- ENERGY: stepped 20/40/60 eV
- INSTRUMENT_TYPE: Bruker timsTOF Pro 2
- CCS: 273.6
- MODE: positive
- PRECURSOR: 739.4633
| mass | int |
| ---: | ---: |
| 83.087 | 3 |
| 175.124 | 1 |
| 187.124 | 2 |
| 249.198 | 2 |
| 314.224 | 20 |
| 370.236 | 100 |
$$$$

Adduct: [2M+H]+
Formula: C19H27N7O
Fragments: 370.236 C19H28N7O+, 83.087 C6H11+
Smiles: CC1(C(=O)NCC23CCCC2CN(c2ccc4nnnn4n2)C3)CCCC1
